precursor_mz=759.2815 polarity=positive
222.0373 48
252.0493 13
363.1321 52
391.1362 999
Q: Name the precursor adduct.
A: [2M+Na]+
Q: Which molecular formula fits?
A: C17H19F3N4O2
Q: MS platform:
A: Bruker timsTOF Pro 2
Q: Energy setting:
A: 40 eV
Q: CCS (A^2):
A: 276.4
